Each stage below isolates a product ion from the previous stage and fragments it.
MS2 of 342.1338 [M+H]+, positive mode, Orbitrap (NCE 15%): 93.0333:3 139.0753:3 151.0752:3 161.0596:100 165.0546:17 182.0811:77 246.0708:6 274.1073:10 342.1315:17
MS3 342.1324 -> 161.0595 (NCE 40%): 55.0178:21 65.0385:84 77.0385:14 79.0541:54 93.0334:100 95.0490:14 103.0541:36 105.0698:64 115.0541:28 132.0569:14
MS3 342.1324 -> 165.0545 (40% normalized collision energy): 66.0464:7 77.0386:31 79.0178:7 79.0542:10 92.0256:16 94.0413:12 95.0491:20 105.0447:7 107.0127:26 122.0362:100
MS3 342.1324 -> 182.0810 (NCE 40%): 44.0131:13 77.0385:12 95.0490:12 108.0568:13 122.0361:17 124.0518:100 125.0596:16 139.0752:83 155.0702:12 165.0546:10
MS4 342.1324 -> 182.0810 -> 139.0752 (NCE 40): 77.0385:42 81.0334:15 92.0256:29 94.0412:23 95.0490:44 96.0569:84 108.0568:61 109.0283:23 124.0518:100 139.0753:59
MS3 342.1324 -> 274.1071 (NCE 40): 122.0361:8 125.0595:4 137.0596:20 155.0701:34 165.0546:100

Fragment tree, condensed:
C19H20NO5+ -(C9H11NO3)-> C10H9O2+
C19H20NO5+ -(C10H11NO2)-> C9H9O3+
C19H20NO5+ -(C10H8O2)-> C9H12NO3+ -(CHNO)-> C8H11O2+
C19H20NO5+ -(C4H4O)-> C15H16NO4+
Formula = C19H19NO5
Smiles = O(C)c1cc(OC)cc(C(=O)NCC(c2ccco2)c2ccco2)c1
